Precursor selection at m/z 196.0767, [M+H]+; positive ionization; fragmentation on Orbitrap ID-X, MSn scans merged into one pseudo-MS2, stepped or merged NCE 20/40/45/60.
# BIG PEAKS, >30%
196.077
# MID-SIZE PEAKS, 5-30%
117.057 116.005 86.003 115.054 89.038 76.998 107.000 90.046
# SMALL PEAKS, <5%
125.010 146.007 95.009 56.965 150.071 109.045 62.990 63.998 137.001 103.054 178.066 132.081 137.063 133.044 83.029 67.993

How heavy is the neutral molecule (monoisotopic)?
195.0696
What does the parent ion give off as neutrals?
CH2O2 (formic acid (or H2O + CO)) to 150.071
Formula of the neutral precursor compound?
C10H10FNO2
Predicted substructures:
carboxylic acid; secondary amine; benzene ring; aryl fluoride
Structural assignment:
O=C(O)c1c(F)ccc2c1CNCC2
